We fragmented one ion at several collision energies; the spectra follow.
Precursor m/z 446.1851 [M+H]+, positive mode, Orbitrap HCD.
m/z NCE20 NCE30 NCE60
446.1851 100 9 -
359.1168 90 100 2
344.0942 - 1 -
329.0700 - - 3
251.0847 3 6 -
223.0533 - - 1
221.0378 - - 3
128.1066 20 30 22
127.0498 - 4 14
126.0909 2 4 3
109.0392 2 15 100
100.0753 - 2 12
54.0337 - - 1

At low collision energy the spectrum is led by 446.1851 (C21H28N5O4S+); at high energy, 109.0392 (C5H5N2O+) takes over.
- Fragment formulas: 359.1168 C17H19N4O3S+, 128.1066 C7H14NO+, 109.0392 C5H5N2O+, 100.0753 C5H10NO+
- What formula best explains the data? C21H27N5O4S
- SMILES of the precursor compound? COc1ccc(OC)c2sc(N(CCCN3CCOCC3)C(=O)c3ccn(C)n3)nc12
